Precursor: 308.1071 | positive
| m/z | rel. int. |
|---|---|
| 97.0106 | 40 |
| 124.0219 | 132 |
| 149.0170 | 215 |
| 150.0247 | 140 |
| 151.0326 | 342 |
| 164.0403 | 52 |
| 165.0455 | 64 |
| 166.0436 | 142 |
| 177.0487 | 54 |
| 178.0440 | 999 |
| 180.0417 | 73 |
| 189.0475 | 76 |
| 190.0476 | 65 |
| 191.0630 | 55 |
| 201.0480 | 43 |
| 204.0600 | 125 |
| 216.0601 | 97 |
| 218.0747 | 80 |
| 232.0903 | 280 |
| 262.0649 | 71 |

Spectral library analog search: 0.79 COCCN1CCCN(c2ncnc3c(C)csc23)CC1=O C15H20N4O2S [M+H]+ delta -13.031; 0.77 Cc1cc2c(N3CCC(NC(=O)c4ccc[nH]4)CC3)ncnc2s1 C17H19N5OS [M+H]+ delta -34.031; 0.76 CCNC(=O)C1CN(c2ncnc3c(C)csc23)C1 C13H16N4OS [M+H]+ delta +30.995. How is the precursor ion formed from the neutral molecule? [M+H]+. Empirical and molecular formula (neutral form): C14H17N3O3S. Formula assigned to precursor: C14H18N3O3S+. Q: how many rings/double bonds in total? 8. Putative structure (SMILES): COCC1(C(=O)O)CCN(c2ncnc3c(C)csc23)C1. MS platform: Bruker timsTOF Pro 2. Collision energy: 60 eV. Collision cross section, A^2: 167.6.
